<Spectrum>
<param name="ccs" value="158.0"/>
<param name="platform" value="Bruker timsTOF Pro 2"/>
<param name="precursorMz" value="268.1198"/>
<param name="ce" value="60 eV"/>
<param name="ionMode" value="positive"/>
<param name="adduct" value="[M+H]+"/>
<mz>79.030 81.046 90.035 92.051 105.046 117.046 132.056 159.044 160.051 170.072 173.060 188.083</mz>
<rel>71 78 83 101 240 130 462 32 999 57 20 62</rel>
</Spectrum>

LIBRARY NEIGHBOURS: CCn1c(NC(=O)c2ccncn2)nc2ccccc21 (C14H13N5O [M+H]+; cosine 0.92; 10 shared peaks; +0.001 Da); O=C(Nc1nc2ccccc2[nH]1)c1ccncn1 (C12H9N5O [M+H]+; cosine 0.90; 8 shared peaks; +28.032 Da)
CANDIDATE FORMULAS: C14H13N5O (+1.9 ppm), C10H18FNO6 (+2.7 ppm), C8H15F2N5O3 (-6.6 ppm); 15 CHNOPSFCl formulas within 10 ppm
FORMULA: C14H13N5O
GROUPS: amide, benzene ring, imidazole
SMILES: CCn1c(NC(=O)c2cnccn2)nc2ccccc21
